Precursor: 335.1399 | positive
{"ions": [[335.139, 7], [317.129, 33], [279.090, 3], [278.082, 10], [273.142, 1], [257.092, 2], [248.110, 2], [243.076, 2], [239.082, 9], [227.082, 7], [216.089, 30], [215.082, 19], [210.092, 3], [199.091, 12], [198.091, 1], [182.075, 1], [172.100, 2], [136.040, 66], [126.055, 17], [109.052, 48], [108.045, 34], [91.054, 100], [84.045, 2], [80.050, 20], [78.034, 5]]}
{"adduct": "[M+H]+", "candidate_formulas": "C18H23O4P (-2.3 ppm), C20H18N2O3 (+2.6 ppm), C7H21Cl2FN10 (+4.3 ppm), C8H18F4N8S (+4.5 ppm), C8H24FN6O3PS (-7.8 ppm); 66 CHNOPSFCl formulas within 10 ppm", "formula": "C20H18N2O3", "precursor_ion": "C20H19N2O3+", "smiles": "Cn1ccc(C(=O)Nc2cc(Cc3ccccc3)ccc2O)cc1=O", "instrument": "Bruker timsTOF Pro 2", "collision_energy": "40 eV", "ccs": "175.5"}
